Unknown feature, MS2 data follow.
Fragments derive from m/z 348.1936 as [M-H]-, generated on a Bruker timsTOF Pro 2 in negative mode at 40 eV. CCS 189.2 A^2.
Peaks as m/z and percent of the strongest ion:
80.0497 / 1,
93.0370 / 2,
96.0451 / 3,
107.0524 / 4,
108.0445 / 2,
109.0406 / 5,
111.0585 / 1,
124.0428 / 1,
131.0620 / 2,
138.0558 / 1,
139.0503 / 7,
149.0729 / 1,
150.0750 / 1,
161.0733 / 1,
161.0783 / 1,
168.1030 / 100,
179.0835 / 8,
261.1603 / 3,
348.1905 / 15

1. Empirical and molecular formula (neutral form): C18H27N3O4
2. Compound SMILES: Cc1noc(C2CC(O)C(CNC(=O)C3(C4CC4)CCOCC3)C2)n1
